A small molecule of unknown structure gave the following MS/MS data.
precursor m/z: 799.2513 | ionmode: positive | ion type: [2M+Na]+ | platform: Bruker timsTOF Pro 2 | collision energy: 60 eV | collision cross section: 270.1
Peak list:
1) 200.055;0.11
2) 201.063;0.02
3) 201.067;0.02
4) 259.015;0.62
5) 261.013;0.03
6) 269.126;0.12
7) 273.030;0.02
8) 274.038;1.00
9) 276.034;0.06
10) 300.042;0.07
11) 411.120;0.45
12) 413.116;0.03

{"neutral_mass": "388.1318", "precursor_ion": "C34H40N12NaO6S2+", "fragments": "259.015 C10H8N2NaO3S+", "formula": "C17H20N6O3S", "rdbe": "11", "groups": "methoxy, thioether, benzene ring", "smiles": "COc1ccc(-c2noc(CSc3nnnn3C3CCCC3)n2)cc1OC"}
